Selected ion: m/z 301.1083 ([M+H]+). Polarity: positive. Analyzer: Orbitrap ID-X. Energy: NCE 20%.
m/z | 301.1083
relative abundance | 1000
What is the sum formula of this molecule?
C18H12N4O
Double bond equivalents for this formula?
15
